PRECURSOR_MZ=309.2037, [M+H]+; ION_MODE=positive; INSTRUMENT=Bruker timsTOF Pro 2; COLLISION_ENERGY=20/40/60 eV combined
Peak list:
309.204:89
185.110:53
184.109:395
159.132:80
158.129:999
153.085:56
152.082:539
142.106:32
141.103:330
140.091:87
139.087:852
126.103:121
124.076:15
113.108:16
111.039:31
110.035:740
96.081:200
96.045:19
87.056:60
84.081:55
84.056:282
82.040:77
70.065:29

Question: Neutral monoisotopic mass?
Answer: 308.1961
Question: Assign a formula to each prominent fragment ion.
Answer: 158.129 C7H16N3O+, 139.087 C7H11N2O+, 110.035 C4H4N3O+
Question: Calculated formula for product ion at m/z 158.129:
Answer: C7H16N3O+
Question: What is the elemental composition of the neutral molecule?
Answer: C14H24N6O2
Question: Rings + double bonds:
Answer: 6
Question: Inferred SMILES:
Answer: CC(C)n1nccc1NC(=O)NC1CCN(CC(N)=O)CC1
